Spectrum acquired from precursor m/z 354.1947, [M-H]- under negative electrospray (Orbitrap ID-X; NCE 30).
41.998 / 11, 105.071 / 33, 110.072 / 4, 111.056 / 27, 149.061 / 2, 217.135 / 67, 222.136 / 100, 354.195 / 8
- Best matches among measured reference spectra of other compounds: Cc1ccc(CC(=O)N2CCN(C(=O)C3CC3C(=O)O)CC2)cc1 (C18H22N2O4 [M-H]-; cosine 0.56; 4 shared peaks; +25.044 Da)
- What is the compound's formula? C19H25N5O2
- Assign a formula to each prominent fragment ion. 222.136 C10H16N5O-; 217.135 C13H17N2O-; 105.071 C8H9-
- Which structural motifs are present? amide, urea, benzene ring, piperazine, pyrazole
- 2D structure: O=C(Cc1ccc(C)cc1)N1CCN(C(=O)Nc2cc(C)nn2C)CC1
